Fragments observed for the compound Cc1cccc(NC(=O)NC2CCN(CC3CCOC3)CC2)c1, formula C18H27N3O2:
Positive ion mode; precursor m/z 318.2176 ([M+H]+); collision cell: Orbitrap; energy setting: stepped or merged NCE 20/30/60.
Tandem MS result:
ABUNDANT (above 30% of base peak): 318.2172 [C18H28N3O2+] 185.1648 [C10H21N2O+] 98.0962 [C6H12N+]
LESS ABUNDANT (5-30%): 211.1443 [C11H19N2O2+] 168.1383 [C10H18NO+] 139.0863 [C7H11N2O+] 70.0648 [C4H8N+] 56.0492 [C3H6N+] 55.0540 [C4H7+] 44.0493 [C2H6N+]
LOW ABUNDANCE (below 5%): 217.1338 [C13H17N2O+] 108.0806 [C7H10N+] 96.0804 [C6H10N+] 83.0488 [C5H7O+] 69.0695 [C5H9+]
